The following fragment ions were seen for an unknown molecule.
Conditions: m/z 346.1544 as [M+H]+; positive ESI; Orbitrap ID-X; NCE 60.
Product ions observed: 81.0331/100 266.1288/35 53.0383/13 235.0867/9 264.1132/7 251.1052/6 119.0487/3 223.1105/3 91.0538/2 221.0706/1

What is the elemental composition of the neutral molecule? C21H19N3O2
Substance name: N-[(FURAN-2-YL)METHYL]-2-(4-METHOXYPHENYL)-N-METHYLQUINAZOLIN-4-AMINE
What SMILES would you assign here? c12ccccc1c(N(C)Cc1ccco1)nc(-c1ccc(OC)cc1)n2
